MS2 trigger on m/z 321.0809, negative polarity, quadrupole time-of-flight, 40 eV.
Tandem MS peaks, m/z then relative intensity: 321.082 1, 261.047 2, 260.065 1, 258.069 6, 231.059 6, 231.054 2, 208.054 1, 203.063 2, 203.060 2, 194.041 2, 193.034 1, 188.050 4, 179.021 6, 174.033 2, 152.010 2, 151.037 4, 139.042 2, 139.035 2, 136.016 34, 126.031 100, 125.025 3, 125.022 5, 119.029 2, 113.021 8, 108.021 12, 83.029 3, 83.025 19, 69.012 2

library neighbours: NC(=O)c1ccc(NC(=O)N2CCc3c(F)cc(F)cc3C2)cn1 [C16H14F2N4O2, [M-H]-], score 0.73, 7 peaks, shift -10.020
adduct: [M-H]-
candidate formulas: C14H12F2N4O3 (+1.3 ppm), C10H16F5N2O2P (+3.8 ppm), C14H17F3O3S (+9.7 ppm); 74 CHNOPSFCl formulas within 10 ppm
formula: C14H12F2N4O3
rdbe: 10
smiles: Nc1c(C(=O)N2CCc3c(F)ccc(F)c3C2)[nH]c(=O)[nH]c1=O
